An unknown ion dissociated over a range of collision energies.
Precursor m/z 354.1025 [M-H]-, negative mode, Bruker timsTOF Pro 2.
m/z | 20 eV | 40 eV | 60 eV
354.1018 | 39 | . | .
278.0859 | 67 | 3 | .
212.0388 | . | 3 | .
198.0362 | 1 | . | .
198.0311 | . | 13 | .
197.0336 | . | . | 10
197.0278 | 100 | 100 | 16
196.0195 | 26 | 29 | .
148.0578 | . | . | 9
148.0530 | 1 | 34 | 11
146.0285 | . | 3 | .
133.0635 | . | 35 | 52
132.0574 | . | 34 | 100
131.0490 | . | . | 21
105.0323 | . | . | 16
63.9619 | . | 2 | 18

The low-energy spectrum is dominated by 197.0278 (C9H9O3S-), the high-energy spectrum by 132.0574 (C9H8O-).
1. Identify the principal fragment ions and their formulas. 278.0859 C14H16NO3S-, 197.0278 C9H9O3S-, 133.0635 C9H9O-, 132.0574 C9H8O-, 131.0490 C9H7O-, 105.0323 C7H5O-, 63.9619 O2S-
2. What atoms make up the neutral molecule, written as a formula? C16H21NO6S
3. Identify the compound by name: 1-(3,4-dihydro-2H-1-benzopyran-6-sulfonyl)-2-(methoxymethyl)pyrrolidine-2-carboxylic acid
4. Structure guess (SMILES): C(OC)C1(C(=O)O)CCCN1S(=O)(=O)c1ccc2c(c1)CCCO2
